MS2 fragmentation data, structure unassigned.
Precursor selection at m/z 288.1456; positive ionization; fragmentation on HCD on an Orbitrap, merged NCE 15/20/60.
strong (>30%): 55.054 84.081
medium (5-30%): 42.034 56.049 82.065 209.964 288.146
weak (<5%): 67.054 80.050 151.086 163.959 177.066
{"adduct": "[M+H]+", "formula": "C14H17N5O2", "smiles": "C1CNCCC1n1cc(C(=O)Nc2ccccc2O)nn1"}
